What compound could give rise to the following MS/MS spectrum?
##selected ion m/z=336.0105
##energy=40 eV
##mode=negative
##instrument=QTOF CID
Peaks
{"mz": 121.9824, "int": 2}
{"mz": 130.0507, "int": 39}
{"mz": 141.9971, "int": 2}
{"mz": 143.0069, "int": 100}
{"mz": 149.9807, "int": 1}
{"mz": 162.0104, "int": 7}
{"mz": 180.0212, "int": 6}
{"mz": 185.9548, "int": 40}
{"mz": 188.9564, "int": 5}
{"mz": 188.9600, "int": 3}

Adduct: [M-H]-
Formula: C12H13ClFNO5S
Smiles: O=C(O)C1COCCN1S(=O)(=O)Cc1c(F)cccc1Cl
